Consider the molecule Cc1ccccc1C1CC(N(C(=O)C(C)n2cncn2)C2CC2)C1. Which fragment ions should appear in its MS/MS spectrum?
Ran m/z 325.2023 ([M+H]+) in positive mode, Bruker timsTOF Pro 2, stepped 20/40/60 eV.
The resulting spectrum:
91.055 20
105.071 55
112.077 11
115.055 23
117.071 27
128.063 17
129.071 23
130.078 39
138.092 17
143.086 13
145.102 74
200.144 19
228.176 10
325.203 100
